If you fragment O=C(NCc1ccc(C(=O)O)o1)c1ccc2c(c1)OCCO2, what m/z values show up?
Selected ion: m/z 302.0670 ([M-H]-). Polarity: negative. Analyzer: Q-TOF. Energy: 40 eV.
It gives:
ABUNDANT (> 30 %) | 158.0613, 178.0511, 202.0506, 215.0223
LESS ABUNDANT (5–30 %) | 132.0469, 135.0438, 172.0415, 174.0218, 174.0571, 184.0408, 186.0194, 186.0293, 186.0538, 187.0280, 188.0352, 213.0441
